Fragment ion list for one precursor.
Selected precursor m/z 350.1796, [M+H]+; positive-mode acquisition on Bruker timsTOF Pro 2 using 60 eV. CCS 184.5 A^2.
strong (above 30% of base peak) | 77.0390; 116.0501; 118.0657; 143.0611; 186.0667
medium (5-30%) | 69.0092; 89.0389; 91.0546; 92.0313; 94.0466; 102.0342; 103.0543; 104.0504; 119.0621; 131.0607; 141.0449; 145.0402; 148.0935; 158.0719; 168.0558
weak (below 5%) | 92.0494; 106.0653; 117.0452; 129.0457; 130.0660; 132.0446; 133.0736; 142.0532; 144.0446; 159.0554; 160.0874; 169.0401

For [M+H]+ the neutral molecule weighs 350.1796 - 1.0073 = 349.1723.
35 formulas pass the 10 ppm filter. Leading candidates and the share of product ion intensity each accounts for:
C19H25ClFN3 +0.6 ppm, 70%
C17H21F2N5O +2.6 ppm, 100%
C17H24FN5S -3.8 ppm, 72%
C20H20FN5 +5.9 ppm, 72%
C16H23N5O4 -7.7 ppm, 94%
C16H23N5O4 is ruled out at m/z 148.0935, a fragment that C17H21F2N5O explains as C7H12F2N+.
Record: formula C17H21F2N5O; mass accuracy +2.6 ppm; RDBE 9; chosen by fragment support.
Diagnostic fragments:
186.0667 C10H8N3O+, loss of C7H14F2N2
168.0558 C10H6N3+, loss of C7H16F2N2O
158.0719 C6H9FN3O+, loss of C11H13FN2
148.0935 C7H12F2N+, loss of C10H10N4O
143.0611 C6H8FN2O+, loss of C11H14FN3
77.0390 C6H5+, loss of C11H17F2N5O; phenyl
69.0092 C2HN2O+, loss of C15H21F2N3
Formula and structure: C17H21F2N5O; C1CC(NC(=O)Nc2ccn(-c3ccccc3)n2)CCN1CC(F)F
